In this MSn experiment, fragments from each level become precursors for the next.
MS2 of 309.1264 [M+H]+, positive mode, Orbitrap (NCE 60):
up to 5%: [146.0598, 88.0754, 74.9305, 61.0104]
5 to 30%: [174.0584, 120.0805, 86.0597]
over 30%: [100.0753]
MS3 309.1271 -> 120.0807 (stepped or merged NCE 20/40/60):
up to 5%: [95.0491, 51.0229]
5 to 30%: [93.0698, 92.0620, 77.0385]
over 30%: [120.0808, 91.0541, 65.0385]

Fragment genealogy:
C15H21N2O3S+ -(C7H11NO3S)-> C8H10N+
{"formula": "C15H20N2O3S", "name": "N-(4-methylphenyl)-2-{[2-(4-morpholinyl)-2-oxoethyl]sulfanyl}acetamide", "smiles": "Cc1ccc(NC(=O)CSCC(=O)N2CCOCC2)cc1"}
